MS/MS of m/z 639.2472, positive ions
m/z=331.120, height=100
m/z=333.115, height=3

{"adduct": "[2M+Na]+", "neutral_mass": "308.1292", "formula": "C16H21ClN2O2", "rdbe": "7", "instrument": "Bruker timsTOF Pro 2", "collision_energy": "40 eV", "ccs": "256.8"}
